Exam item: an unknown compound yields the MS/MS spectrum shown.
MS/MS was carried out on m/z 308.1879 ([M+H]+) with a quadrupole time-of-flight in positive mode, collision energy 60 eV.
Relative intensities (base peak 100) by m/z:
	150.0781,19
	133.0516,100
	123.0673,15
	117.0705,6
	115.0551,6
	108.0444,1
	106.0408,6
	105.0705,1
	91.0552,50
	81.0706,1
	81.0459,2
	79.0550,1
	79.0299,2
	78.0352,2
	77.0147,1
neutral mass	307.1797
precursor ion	C18H22N5+
fragments	150.0781 C6H8N5+, 133.0516 C6H5N4+, 117.0705 C9H9+, 115.0551 C9H7+, 91.0552 C7H7+
diagnostic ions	91.0552 = benzyl/tropylium
formula	C18H21N5
rdbe	11
groups	aniline nitrogen, benzene ring, pyrazole, pyrimidine
smiles	Cn1cc2c(NC3CCCC(c4ccccc4)C3)ncnc2n1
